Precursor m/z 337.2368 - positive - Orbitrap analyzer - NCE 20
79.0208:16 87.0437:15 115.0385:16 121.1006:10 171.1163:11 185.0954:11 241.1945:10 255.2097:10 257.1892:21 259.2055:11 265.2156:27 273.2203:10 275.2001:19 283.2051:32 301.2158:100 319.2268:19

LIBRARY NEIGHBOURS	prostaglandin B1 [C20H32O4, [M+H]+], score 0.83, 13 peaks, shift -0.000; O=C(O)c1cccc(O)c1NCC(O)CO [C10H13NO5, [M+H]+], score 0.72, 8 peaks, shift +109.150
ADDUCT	[M+H-H2O]+
FORMULA	C20H34O5
FRAGMENTS	301.2158 C20H29O2+, 283.2051 C20H27O+, 275.2001 C18H27O2+, 265.2156 C17H29O2+, 257.1892 C18H25O+
NEUTRAL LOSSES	H4O2 (two waters) to 301.2158
CLASS	Lipids and lipid-like molecules > Fatty Acyls > Eicosanoids
NAME	(Z)-7-[(1R,3R,5S)-3,5-dihydroxy-2-[(E,3S)-3-hydroxyoct-1-enyl]cyclopentyl]hept-5-enoic acid
SMILES	CCCCCC(O)C=CC1C(O)CC(O)C1CC=CCCCC(=O)O
